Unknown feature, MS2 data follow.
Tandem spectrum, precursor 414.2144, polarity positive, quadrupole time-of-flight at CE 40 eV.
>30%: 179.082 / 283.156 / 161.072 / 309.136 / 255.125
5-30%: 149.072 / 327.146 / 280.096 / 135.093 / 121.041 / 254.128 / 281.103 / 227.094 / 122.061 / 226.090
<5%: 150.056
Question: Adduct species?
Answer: [M+H]+
Question: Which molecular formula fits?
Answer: C21H27N5O4
Question: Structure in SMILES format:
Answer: CCOc1cccnc1C(=O)NCC1CCn2ncc(C(=O)N3CCOCC3)c2C1
Question: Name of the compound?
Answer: 3-ethoxy-N-{[3-(morpholine-4-carbonyl)-4H,5H,6H,7H-pyrazolo[1,5-a]pyridin-5-yl]methyl}pyridine-2-carboxamide
